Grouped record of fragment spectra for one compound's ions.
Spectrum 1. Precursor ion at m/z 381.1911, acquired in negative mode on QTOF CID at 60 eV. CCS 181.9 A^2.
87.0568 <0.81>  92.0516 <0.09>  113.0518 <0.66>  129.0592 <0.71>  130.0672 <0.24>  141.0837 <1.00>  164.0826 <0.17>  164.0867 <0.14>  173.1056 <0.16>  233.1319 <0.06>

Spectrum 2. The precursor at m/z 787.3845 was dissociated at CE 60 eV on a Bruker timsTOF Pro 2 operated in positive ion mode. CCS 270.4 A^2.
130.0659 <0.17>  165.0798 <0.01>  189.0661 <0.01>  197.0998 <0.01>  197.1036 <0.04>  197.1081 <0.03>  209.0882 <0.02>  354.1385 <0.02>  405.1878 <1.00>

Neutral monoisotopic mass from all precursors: 382.1984 from 381.1911 as [M-H]-, 382.1976 from 787.3845 as [2M+Na]+.
1. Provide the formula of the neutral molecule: C19H25F3N4O
2. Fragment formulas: from the [2M+Na]+ precursor, 405.1878 C19H25F3N4NaO+
3. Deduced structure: CCN(Cc1ccc2[nH]ccc2c1)C(=O)NC1CCN(CC(F)(F)F)CC1
